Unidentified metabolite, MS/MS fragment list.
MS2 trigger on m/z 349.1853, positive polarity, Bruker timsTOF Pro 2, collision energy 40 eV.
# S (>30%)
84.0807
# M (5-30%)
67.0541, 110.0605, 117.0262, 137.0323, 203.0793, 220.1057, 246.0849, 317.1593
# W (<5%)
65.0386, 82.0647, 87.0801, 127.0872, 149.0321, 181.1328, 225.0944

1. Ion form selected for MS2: [M+H]+
2. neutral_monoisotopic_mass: 348.1773
3. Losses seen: CH4O (methanol) to 317.1593
4. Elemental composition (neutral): C15H23F3N4O2
5. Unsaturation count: 5
6. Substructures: methoxy; urea; piperidine; pyrazole; trifluoromethyl
7. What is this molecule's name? N-(1-methoxybutan-2-yl)-4-[3-(trifluoromethyl)-1H-pyrazol-1-yl]piperidine-1-carboxamide
8. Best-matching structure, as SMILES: CCC(COC)NC(=O)N1CCC(n2ccc(C(F)(F)F)n2)CC1
